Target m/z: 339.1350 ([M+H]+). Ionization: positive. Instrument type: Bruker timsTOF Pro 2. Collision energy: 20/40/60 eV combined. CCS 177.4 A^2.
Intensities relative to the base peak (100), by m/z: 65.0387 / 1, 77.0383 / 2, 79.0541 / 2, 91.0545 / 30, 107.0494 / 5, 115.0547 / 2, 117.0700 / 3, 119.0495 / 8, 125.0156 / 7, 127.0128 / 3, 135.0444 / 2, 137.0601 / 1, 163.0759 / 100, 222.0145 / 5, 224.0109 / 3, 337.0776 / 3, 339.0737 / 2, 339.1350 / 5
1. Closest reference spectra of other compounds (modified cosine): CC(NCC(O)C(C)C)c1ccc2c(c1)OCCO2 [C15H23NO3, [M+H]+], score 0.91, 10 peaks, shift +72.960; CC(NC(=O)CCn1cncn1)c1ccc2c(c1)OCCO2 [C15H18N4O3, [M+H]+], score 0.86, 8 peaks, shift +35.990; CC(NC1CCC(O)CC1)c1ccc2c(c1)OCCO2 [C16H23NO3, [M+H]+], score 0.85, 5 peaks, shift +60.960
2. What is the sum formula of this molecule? C19H18N2O4
3. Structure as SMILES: c1c(CCNC(=O)COc2ccccc2C#N)ccc2c1OCCO2
